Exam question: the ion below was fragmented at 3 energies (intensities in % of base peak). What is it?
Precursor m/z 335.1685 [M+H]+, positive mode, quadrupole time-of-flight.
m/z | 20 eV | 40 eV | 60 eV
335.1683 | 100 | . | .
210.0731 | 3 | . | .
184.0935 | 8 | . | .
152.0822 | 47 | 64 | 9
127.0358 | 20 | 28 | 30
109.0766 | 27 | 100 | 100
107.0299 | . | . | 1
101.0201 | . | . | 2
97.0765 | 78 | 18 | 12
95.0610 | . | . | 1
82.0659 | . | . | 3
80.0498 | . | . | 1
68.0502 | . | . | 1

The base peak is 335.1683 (C17H21F2N4O+) when the collision energy is low and 109.0766 (C6H9N2+) when it is high.
1. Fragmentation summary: 152.0822 C7H10N3O+; 127.0358 C7H5F2+; 109.0766 C6H9N2+; 97.0765 C5H9N2+
2. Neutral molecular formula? C17H20F2N4O
3. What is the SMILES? Cc1c(CNC(=O)N(Cc2ccc(F)cc2F)C2CC2)cnn1C
